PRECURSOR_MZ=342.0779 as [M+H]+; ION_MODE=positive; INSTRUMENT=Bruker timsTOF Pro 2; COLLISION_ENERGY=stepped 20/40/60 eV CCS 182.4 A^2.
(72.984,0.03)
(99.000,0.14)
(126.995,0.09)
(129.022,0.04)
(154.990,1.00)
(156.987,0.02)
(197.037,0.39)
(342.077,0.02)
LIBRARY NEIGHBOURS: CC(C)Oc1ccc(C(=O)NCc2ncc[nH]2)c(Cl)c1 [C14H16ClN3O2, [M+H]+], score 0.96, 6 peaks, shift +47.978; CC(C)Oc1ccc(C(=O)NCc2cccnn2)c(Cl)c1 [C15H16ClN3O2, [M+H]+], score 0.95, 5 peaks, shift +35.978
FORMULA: C15H17Cl2N3O2
FRAGMENTS: 197.037 C10H10ClO2+; 154.990 C7H4ClO2+; 129.022 C5H6ClN2+; 126.995 C6H4ClO+; 99.000 C5H4Cl+
GROUPS: amide; benzene ring; pyrazole; aryl chloride
NAME: 2-chloro-N-[(4-chloro-1-methyl-1H-pyrazol-3-yl)methyl]-4-(propan-2-yloxy)benzamide
SMILES: CC(C)Oc1ccc(C(=O)NCc2nn(C)cc2Cl)c(Cl)c1
